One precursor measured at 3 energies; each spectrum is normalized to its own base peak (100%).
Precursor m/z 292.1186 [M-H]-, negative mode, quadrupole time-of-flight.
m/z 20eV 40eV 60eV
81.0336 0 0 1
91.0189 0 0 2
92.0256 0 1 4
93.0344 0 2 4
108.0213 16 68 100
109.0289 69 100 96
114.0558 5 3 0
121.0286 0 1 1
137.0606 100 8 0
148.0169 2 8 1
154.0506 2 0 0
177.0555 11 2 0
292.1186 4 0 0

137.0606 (C8H9O2-) dominates at low energy and 108.0213 (C6H4O2-) at high energy.
1. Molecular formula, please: C15H19NO5
2. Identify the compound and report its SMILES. c1ccc(OCC)c(OCC(=O)N(CC(=O)O)C2CC2)c1
